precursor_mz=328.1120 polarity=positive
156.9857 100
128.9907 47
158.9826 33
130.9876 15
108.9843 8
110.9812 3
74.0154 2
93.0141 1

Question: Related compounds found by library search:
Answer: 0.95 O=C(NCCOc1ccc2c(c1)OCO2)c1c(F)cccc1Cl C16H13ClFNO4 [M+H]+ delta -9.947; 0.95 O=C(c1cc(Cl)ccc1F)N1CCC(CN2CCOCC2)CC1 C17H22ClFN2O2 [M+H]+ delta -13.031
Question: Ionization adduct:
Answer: [M+H]+
Question: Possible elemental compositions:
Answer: C12H20F3N3S2 (-1.1 ppm), C12H12F3N7O (-2.5 ppm), C16H19ClFNO3 (+3.0 ppm), C22H14FNO (-3.7 ppm); 57 CHNOPSFCl formulas within 10 ppm
Question: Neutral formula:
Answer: C16H19ClFNO3
Question: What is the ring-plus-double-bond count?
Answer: 7
Question: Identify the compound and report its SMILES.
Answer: O=C(c1c(F)cccc1Cl)N1CCC(OC2CCOC2)CC1
Question: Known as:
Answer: 1-(2-chloro-6-fluorobenzoyl)-4-(oxolan-3-yloxy)piperidine
Question: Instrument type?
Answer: Bruker timsTOF Pro 2
Question: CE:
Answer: 60 eV
Question: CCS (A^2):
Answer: 173.0
